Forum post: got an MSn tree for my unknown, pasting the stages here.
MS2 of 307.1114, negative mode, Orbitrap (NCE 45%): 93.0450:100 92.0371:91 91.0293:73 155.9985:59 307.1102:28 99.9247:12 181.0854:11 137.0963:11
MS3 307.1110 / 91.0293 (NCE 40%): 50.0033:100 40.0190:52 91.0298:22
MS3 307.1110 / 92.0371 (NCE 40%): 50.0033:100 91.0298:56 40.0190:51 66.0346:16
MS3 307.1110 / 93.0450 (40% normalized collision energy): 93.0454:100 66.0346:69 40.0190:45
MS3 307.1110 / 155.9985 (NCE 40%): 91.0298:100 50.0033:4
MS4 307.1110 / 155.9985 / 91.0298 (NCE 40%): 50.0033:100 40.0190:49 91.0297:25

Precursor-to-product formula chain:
C15H19N2O3S-, minus C10H16O3S gives C5H3N2-
C15H19N2O3S-, minus C10H15O3S gives C5H4N2-
C15H19N2O3S-, minus C10H14O3S gives C5H5N2-
What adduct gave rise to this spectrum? [M-H]-
State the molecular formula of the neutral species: C15H20N2O3S
SMILES: CC1(C)C2CCC1(CS(=O)(=O)Nc1ccccn1)C(=O)C2
